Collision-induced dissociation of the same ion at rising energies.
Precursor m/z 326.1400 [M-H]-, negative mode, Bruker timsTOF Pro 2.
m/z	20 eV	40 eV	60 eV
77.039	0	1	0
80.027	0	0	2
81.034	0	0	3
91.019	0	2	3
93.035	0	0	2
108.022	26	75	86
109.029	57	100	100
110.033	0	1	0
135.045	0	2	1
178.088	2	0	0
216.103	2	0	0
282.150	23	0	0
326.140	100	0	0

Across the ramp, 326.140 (C19H20NO4-) is the base peak at the low end and 109.029 (C6H5O2-) at the high end.
Base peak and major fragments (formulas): 282.150 C18H20NO2-, 109.029 C6H5O2-, 108.022 C6H4O2-
Q: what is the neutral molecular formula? C19H21NO4
Structure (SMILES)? CCN(Cc1ccccc1C(=O)O)CC1COc2ccccc2O1
